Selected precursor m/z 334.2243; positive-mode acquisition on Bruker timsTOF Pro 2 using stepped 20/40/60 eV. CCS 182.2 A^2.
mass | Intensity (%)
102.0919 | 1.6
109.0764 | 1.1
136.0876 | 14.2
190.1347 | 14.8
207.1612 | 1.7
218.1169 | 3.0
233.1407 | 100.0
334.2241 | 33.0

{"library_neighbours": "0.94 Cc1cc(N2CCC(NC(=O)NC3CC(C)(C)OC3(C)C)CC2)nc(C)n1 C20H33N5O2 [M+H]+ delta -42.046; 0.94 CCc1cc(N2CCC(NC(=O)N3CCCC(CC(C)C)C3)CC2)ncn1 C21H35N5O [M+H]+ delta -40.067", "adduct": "[M+H]+", "formula": "C17H27N5O2", "groups": "alcohol, urea, piperidine, pyrrolidine, pyrimidine", "smiles": "CCc1cc(N2CCC(NC(=O)N3CCCC3CO)CC2)ncn1"}
